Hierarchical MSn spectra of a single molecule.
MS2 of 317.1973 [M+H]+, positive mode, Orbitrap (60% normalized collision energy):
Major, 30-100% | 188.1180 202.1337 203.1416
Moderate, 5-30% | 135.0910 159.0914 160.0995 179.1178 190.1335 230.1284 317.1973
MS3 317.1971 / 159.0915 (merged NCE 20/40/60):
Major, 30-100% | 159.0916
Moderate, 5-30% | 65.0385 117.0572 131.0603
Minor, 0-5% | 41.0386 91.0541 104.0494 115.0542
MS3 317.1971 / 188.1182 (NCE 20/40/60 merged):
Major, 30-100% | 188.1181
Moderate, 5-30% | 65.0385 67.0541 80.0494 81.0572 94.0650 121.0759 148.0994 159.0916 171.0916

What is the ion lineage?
C17H25N4O2+, minus C7H14N2O2 gives C10H11N2+
C17H25N4O2+, minus C6H11NO2 gives C11H14N3+
formula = C17H24N4O2
smiles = C1CN(C(=O)CN(C)c2nc(C3CC3)nc3c2CCC3)CCO1
